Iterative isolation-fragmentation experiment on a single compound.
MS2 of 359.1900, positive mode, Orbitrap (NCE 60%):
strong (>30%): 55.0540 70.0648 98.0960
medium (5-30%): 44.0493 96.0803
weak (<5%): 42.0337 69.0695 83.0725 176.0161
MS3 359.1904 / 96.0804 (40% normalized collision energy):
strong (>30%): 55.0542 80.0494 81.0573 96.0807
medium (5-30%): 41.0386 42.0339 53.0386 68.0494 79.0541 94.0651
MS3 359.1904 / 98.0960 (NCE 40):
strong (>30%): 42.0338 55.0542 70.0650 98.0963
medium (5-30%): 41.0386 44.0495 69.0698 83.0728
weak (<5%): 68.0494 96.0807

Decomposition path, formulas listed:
C19H27N4OS+, minus C13H17N3OS gives C6H10N+
C19H27N4OS+, minus C13H15N3OS gives C6H12N+
Q: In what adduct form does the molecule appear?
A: [M+H]+
Q: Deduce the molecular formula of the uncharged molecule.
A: C19H26N4OS
Q: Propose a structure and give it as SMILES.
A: Cc1nc2ccc(C(=O)NC3CCN(C4CCN(C)CC4)C3)cc2s1
